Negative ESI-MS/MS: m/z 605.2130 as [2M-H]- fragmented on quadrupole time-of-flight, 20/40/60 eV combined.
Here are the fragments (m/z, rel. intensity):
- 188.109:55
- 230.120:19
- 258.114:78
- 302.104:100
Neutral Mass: 303.1107
Formula: C16H17NO5
Fragments: 302.104 C16H16NO5-; 258.114 C15H16NO3-; 230.120 C14H16NO2-
Smiles: CC(C)OCc1cccc(NC(=O)c2cc(C(=O)O)co2)c1
